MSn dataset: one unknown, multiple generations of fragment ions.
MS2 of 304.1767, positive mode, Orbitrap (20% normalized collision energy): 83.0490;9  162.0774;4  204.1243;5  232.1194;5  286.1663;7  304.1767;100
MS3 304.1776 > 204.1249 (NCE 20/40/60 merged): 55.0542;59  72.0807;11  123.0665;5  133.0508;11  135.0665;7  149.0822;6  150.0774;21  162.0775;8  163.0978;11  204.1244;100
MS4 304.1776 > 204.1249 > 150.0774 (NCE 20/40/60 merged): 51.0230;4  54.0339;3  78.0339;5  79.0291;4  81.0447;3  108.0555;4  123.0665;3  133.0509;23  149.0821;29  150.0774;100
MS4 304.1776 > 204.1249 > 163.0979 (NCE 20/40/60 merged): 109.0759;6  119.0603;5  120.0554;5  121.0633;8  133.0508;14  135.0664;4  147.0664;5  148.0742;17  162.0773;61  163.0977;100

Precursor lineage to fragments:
C15H22N5O2+ -(C5H8O2)-> C10H14N5+ -(C4H6)-> C6H8N5+
C15H22N5O2+ -(C5H8O2)-> C10H14N5+ -(C2H3N)-> C8H11N4+
Question: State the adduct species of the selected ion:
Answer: [M+H]+
Question: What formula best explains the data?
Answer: C15H21N5O2
Question: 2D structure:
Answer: Cn1ncc2c(N3CC(C)(C)OC4(CCOC4)C3)ncnc21
